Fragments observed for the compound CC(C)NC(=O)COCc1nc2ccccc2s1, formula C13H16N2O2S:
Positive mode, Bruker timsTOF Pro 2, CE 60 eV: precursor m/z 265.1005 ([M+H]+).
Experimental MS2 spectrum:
| m/z | RelativeIntensity | annotation |
| --- | --- | --- |
| 68.980 | 7 |  |
| 77.038 | 39 | C6H5+ |
| 81.987 | 7 |  |
| 89.038 | 5 |  |
| 102.034 | 15 |  |
| 104.050 | 100 |  |
| 108.003 | 97 |  |
| 116.050 | 19 |  |
| 121.011 | 45 |  |
| 136.022 | 7 | C7H6NS+ |
| 146.006 | 7 | C8H4NS+ |
| 148.022 | 99 | C8H6NS+ |
Collision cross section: 159.2
